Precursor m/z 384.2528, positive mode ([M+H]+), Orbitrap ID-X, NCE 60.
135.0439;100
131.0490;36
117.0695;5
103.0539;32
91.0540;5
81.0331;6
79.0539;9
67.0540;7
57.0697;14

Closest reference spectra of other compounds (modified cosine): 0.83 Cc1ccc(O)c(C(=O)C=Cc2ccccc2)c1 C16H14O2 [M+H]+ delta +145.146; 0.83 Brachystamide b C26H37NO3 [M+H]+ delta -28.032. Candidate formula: C24H33NO3. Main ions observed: 135.0439 C8H7O2+, 131.0490 C9H7O+, 117.0695 C9H9+, 103.0539 C8H7+, 81.0331 C5H5O+, 79.0539 C6H7+, 67.0540 C5H7+, 57.0697 C4H9+. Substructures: amide; benzene ring. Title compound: guineensine. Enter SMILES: CC(C)CNC(=O)C=CC=CCCCCCCC=Cc1ccc2c(c1)OCO2. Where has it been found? Piper longum, Piper nigrum, Piper retrofractum, Piper sarmentosum and others.
